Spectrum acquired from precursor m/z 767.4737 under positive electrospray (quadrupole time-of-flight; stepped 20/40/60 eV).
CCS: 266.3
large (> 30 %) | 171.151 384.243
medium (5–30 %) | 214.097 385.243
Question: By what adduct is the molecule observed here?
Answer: [2M+H]+
Question: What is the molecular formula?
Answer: C21H29N5O2
Question: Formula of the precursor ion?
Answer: C42H59N10O4+
Question: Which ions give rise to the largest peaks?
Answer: 214.097 C12H12N3O+, 171.151 C9H19N2O+
Question: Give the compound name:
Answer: 6-ethyl-N-(5-ethyl-1-phenyl-1H-pyrazol-4-yl)-2-oxa-6,9-diazaspiro[4.5]decane-9-carboxamide
Question: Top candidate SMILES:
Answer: CCc1c(NC(=O)N2CCN(CC)C3(CCOC3)C2)cnn1-c1ccccc1
